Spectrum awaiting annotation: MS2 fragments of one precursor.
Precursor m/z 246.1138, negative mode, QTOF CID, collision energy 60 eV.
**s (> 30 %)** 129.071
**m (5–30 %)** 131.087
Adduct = [M-H]-
Precursor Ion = C14H16NO3-
Formula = C14H17NO3
Smiles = CCN1C(=O)CC(C(=O)O)C1c1cccc(C)c1
